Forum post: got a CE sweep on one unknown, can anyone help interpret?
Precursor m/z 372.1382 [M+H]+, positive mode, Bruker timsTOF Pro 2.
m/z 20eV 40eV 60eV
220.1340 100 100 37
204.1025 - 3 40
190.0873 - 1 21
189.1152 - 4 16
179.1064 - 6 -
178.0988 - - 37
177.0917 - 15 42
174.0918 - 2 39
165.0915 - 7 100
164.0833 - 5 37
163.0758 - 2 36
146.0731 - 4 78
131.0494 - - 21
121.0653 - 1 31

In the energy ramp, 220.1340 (C13H18NO2+) starts as the base peak and 165.0915 (C10H13O2+) ends as it.
Fragment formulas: 220.1340 C13H18NO2+, 204.1025 C12H14NO2+, 190.0873 C11H12NO2+, 189.1152 C12H15NO+, 177.0917 C11H13O2+, 174.0918 C11H12NO+, 165.0915 C10H13O2+, 163.0758 C10H11O2+. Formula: C19H21N3O3S. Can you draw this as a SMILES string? COc1cc2c(cc1OC)CN(C(C)c1nc(-c3cccs3)no1)CC2.
